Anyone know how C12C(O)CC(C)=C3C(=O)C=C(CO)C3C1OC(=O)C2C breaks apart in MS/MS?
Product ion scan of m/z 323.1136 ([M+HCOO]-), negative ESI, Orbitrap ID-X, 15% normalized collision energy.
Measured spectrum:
44.998[100.0] = CHO2-;215.107[35.2] = C14H15O2-;259.096[7.0] = C15H15O4-;277.107[63.3] = C15H17O5-;323.112[3.3].
